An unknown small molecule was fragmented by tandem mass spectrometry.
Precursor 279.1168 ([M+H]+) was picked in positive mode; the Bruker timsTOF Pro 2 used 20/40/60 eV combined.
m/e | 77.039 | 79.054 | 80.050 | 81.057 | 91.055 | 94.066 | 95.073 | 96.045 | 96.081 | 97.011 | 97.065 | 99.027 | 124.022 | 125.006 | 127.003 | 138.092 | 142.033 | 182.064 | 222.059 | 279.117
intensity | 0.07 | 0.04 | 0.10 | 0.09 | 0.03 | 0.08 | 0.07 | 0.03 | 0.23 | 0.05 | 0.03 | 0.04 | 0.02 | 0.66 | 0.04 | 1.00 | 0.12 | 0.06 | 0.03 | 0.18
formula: C14H18N2O2S
smiles: CCC(NC(=O)c1ccc(C)s1)c1c(C)noc1C
